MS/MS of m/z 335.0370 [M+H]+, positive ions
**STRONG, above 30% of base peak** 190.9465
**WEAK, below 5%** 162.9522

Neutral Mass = 334.0287
Formula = C13H13Cl2FN2O3
Fragments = 190.9465 C7H2Cl2FO+; 162.9522 C6H2Cl2F+
Smiles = COC1CC(C(N)=O)N(C(=O)c2cc(F)c(Cl)cc2Cl)C1
Name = (2S,4S)-1-(2,4-dichloro-5-fluorobenzoyl)-4-methoxypyrrolidine-2-carboxamide
Instrument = Bruker timsTOF Pro 2
Collision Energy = 40 eV
Ccs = 244.4
